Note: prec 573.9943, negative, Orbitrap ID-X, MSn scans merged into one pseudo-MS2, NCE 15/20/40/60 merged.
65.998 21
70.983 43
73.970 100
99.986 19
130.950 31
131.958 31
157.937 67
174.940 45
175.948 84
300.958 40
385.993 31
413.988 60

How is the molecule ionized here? [M-H]-
Theoretical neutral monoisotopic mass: 575.0021
Write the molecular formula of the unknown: C17H17N7O8S4
What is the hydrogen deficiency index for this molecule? 13
Based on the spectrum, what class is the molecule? Organoheterocyclic compounds > Lactams > Beta lactams
Structure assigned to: cefotetan
SMILES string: COC1(NC(=O)C2SC(=C(C(N)=O)C(=O)O)S2)C(=O)N2C(C(=O)O)=C(CSc3nnnn3C)CSC21
